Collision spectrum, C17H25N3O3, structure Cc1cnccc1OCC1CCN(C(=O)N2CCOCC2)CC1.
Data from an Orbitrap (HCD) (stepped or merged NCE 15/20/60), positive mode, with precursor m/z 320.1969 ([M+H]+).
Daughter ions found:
42.0337 (3), 70.0284 (47), 82.0648 (7), 110.0598 (6), 114.0547 (57), 211.1442 (100), 320.1968 (15)
